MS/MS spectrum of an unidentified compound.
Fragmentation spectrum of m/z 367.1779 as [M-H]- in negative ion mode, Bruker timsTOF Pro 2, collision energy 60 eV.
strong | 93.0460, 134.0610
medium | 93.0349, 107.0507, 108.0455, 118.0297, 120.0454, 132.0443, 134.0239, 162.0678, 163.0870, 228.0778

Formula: C20H24N4O3
Smiles: CC(C)C(=O)Nc1cc(C(=O)N2CCN(c3cccc(O)c3)CC2)ccn1
